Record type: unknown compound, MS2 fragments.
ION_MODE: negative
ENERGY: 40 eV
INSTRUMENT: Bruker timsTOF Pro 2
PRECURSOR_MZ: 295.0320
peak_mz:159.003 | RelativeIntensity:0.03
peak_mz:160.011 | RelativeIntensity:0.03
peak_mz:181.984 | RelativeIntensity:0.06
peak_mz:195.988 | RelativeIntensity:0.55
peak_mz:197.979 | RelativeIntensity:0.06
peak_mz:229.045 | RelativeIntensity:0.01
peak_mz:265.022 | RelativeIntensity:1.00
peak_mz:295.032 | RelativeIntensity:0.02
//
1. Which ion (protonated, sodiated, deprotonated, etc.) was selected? [M-H]-
2. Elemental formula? C13H13ClN2O2S
3. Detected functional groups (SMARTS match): amide; benzene ring; thiazole; aryl chloride
4. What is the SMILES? Cc1ccc(Cl)c2sc(NC(=O)C3(C)COC3)nc12
